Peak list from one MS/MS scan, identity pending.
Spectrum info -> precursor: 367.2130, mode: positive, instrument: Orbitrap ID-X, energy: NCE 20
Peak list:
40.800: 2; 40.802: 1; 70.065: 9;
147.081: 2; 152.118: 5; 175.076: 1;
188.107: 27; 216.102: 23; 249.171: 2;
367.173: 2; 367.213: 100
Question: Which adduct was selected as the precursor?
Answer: [M+H]+
Question: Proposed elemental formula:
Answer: C21H26N4O2
Question: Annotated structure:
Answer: C1CN(C(=O)C2CCCN2C(=O)Cc2ccccc2)CCC1n1ccnc1
